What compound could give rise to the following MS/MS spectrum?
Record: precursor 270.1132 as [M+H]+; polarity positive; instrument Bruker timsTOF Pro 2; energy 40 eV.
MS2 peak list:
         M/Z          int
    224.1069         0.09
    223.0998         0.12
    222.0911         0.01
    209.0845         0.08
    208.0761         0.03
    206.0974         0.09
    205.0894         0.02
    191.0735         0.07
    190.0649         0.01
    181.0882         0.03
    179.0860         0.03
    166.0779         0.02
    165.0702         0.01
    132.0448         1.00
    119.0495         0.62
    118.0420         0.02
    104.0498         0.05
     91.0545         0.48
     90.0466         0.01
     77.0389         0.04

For [M+H]+ the neutral molecule weighs 270.1132 - 1.0073 = 269.1059.
Candidate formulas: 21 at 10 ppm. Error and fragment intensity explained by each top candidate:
C16H15NO3 +2.7 ppm, 95%
C10H16N5O2P +6.5 ppm, 89%
C9H12FN7O2 +8.4 ppm, 84%
C13H19NO3S -9.8 ppm, 82%
Checked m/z 206.0974 again - fits C15H12N+ under C16H15NO3, nothing fits under C10H16N5O2P.
The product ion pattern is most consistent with C16H15NO3 (mass error +2.7 ppm, RDBE 10).
Proposed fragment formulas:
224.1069 C15H14NO+, loss of formic acid (or H2O + CO) (CH2O2)
223.0998 C15H13NO+, loss of CH3O2
209.0845 C14H11NO+, loss of C2H5O2
206.0974 C15H12N+, loss of CH4O3
191.0735 C14H9N+, loss of C2H7O3
132.0448 C8H6NO+, loss of C8H10O2
119.0495 C8H7O+, loss of C8H9NO2
104.0498 C7H6N+, loss of C9H10O3
91.0545 C7H7+, loss of C9H9NO3; benzyl/tropylium
Pieces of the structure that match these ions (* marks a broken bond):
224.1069 *Cc1cccc(NC(=O)c2cccc(C)c2)c1
223.0998 *Cc1cccc(NC(=O)c2cccc(C)c2)c1
209.0845 *c1cccc(NC(=O)c2cccc(C)c2)c1
132.0448 *NC(=O)c1cccc(C)c1
Formula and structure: C16H15NO3; Cc1cccc(C(=O)Nc2cccc(CC(=O)O)c2)c1
A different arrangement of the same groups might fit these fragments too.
